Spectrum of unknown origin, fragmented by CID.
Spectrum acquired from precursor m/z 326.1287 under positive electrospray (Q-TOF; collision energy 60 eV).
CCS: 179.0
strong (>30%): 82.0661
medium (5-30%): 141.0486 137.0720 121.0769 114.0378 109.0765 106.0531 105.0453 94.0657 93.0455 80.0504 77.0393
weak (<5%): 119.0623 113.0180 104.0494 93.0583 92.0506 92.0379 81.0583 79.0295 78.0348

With [M+H]+ as the ion type, we get M = 326.1287 - 1.0073 = 325.1214.
45 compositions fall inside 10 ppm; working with C13H19N5O3S (+1.7 ppm; RDBE 7).
Interpreting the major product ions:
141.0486 C6H9N2S+, loss of C7H11N3O3
121.0769 C7H9N2+, loss of C6H11N3O3S
109.0765 C6H9N2+, loss of C7H11N3O3S
106.0531 C6H6N2+, loss of C7H14N3O3S
105.0453 C6H5N2+, loss of C7H15N3O3S
93.0455 C5H5N2+, loss of C8H15N3O3S
92.0379 C5H4N2+, loss of C8H16N3O3S
78.0348 C5H4N+, loss of C8H16N4O3S
Annotated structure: N-(5-tert-butyl-1,2,4-oxadiazol-3-yl)-5H,6H,7H,8H-imidazo[1,2-a]pyridine-2-sulfonamide (C13H19N5O3S), CC(C)(C)c1nc(NS(=O)(=O)c2cn3c(n2)CCCC3)no1
